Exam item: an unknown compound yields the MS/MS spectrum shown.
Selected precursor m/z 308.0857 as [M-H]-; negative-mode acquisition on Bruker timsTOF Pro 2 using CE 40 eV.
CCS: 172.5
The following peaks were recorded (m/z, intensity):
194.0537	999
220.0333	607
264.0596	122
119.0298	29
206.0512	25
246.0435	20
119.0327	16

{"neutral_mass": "309.0925", "precursor_ion": "C14H12F2N3O3-", "fragments": "264.0596 C12H8F2N3O2-, 220.0333 C10H4F2N3O-, 194.0537 C9H6F2N3-", "formula": "C14H13F2N3O3", "rdbe": "9", "groups": "amide; benzene ring; pyrazole; aryl fluoride", "smiles": "O=C(Nc1cc(-c2c(F)cccc2F)[nH]n1)C1COCCO1"}
